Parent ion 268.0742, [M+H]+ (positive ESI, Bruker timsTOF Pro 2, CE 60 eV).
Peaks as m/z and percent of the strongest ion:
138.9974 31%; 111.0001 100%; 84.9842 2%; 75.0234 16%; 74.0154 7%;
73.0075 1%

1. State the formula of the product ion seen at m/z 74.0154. C6H2+
2. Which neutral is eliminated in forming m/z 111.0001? C7H11NO3
3. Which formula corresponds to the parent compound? C13H14ClNO3
4. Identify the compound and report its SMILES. O=C(O)C1CCCN(C(=O)c2ccccc2Cl)C1
